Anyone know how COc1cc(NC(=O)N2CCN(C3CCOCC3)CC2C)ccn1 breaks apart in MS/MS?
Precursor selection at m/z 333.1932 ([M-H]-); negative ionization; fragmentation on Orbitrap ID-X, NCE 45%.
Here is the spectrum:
**>30%** 123.0560 [C6H7N2O-]
**5-30%** 41.9981 [CNO-], 108.0325 [C5H4N2O-], 134.0118 [C6H2N2O2-], 149.0351 [C7H5N2O2-], 333.1932 [C17H25N4O3-]
**<5%** 44.9977, 93.0453 [C5H5N2-]
